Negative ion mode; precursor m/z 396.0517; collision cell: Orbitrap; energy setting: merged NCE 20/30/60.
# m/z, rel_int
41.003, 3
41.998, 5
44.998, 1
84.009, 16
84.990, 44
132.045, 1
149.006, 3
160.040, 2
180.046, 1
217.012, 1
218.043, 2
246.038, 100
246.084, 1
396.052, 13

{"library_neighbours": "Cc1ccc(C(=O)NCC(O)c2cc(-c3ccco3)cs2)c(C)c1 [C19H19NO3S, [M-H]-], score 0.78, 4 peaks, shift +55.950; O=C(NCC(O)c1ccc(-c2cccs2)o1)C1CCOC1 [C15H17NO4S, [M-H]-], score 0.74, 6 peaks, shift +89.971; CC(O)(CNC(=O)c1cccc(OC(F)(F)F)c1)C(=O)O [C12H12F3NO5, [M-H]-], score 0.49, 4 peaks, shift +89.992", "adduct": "[M-H]-", "formula": "C18H14F3NO4S", "fragments": "246.038 C16H8NS-; 84.990 CF3O-; 84.009 C3H2NO2-", "diagnostic_ions": "41.998 = cyanate", "smiles": "O=C(NCC(O)c1ccc(-c2cccs2)o1)c1ccc(OC(F)(F)F)cc1"}
